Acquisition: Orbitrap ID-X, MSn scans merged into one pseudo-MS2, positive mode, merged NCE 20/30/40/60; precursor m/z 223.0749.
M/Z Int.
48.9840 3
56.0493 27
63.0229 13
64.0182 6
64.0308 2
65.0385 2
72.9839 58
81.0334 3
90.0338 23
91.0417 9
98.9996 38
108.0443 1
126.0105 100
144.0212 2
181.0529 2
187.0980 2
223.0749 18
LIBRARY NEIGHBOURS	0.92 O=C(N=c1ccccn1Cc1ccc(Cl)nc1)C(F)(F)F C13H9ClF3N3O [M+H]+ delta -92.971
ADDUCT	[M+H]+
FORMULA	C10H11ClN4
PRECURSOR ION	C10H12ClN4+
SMILES	CC(=NC#N)N(C)Cc1ccc(Cl)nc1
NAME	Acetamiprid
